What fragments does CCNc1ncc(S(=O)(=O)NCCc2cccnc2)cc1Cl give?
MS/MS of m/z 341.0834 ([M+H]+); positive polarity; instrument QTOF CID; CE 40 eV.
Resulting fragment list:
# m/z  I
78.0343  3
93.0576  50
106.0654  100
121.0772  2
140.0140  24
232.0642  10
236.0258  2
248.0591  30
Ion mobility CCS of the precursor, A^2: 169.1
